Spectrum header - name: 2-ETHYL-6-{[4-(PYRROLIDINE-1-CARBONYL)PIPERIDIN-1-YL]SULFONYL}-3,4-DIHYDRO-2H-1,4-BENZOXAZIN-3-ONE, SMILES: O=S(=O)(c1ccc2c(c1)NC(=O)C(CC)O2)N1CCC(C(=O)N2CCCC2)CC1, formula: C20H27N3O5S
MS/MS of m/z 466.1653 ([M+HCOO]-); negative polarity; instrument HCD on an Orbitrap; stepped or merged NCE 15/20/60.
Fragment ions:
420.1598 100
175.0629 26
392.1641 22
163.0630 21
352.1325 15
211.0297 11
181.9907 11
180.9829 9
